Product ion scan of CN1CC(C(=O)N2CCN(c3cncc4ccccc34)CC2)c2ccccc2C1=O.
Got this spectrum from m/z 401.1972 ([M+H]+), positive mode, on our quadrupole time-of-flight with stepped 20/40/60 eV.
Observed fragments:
{89.040, 12} <C7H5+>,{119.050, 14} <C8H7O+>,{145.030, 22} <C9H5O2+>,{330.161, 7} <C21H20N3O+>,{358.156, 100} <C22H20N3O2+>,{401.198, 90} <C24H25N4O2+>
CCS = 185.8
